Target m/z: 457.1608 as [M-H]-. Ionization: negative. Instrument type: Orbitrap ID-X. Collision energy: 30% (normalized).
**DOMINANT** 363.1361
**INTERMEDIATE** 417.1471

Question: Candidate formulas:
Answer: C22H21F3N6O2 (+0.6 ppm), C12H28ClN10O5P (+2.3 ppm), C16H31FN4O6S2 (+2.6 ppm), C14H28F2N8O3S2 (-2.9 ppm); 135 CHNOPSFCl formulas within 5 ppm
Question: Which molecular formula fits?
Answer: C22H21F3N6O2
Question: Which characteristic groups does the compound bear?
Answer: amide; methoxy; aniline nitrogen; benzene ring; pyridine; pyrimidine; trifluoromethyl
Question: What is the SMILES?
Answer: C=CC(=O)Nc1cc(C)ccc1Nc1nc(Nc2cc(OC)ncc2C)ncc1C(F)(F)F
